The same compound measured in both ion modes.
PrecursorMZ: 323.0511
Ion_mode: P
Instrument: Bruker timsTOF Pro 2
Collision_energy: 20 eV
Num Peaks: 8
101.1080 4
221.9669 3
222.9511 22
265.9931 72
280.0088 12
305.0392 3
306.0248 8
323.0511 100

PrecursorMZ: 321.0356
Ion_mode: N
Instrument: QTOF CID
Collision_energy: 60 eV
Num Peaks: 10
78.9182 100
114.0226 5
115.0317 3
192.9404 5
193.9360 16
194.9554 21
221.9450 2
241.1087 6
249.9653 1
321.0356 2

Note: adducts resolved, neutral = 322.0438 from 323.0511 as [M+H]+; 322.0429 from 321.0356 as [M-H]-.
Formula: C13H15BrN4O
Fragments: from the [M-H]- precursor, 241.1087 C13H13N4O-; 194.9554 C7H4BrN2-; 192.9404 C7H2BrN2-; 114.0226 C7H2N2-; 78.9182 Br-
Smiles: CC1CN(C(=O)c2n[nH]c3ccc(Br)cc23)CCN1
